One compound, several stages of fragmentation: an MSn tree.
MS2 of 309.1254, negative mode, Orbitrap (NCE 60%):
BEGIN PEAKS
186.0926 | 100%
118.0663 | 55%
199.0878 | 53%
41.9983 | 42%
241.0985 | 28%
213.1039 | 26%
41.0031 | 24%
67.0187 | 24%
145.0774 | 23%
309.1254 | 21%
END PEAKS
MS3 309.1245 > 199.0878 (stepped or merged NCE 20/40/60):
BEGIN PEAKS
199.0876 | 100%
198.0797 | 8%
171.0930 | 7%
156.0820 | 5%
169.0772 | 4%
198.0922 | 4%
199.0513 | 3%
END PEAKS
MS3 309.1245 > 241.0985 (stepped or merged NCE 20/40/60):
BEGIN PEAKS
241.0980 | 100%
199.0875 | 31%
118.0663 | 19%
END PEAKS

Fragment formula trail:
C18H17N2O3- -(C6H6O2)-> C12H11N2O-
C18H17N2O3- -(C4H4O)-> C14H13N2O2-
{"adduct": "[M-H]-", "formula": "C18H18N2O3", "smiles": "O=C(Nc1ccc2c(c1)CN(C(=O)c1ccco1)CC2)C1CC1"}
